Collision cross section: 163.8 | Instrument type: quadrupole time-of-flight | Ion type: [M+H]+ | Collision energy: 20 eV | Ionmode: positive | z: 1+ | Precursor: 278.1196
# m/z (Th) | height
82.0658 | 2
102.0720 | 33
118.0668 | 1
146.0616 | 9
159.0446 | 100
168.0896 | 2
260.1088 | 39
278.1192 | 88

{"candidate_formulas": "C15H16FNO3 (+3.3 ppm), C15H19NO2S (-4.8 ppm), C9H18F3NO5 (-5.0 ppm), C10H17ClFN5O (+6.3 ppm); 22 CHNOPSFCl formulas within 10 ppm", "formula": "C15H16FNO3", "precursor_ion": "C15H17FNO3+", "fragments": "260.1088 C15H15FNO2+; 159.0446 C10H7O2+; 146.0616 C6H9FNO2+; 102.0720 C5H9FN+", "groups": "amide; alcohol; benzene ring; pyrrolidine; furan", "smiles": "c1(C(=O)N2CC(F)CC2CO)cc2cc(C)ccc2o1"}
